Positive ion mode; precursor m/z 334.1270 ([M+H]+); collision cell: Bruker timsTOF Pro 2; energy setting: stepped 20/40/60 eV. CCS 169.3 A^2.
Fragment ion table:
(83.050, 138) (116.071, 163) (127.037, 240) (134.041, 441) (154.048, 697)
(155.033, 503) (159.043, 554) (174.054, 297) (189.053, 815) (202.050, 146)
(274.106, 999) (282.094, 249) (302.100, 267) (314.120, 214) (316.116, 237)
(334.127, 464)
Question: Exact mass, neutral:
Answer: 333.1188
Question: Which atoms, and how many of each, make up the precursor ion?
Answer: C15H19F3NO4+
Question: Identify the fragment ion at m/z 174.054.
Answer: C8H7F3N+
Question: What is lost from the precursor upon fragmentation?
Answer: H2O (water) to 316.116; FH (hydrogen fluoride) to 314.120; CH4O (methanol) to 302.100
Question: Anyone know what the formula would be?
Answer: C15H18F3NO4
Question: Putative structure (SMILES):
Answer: COC(C(=O)NC1CCOCC1O)c1ccccc1C(F)(F)F
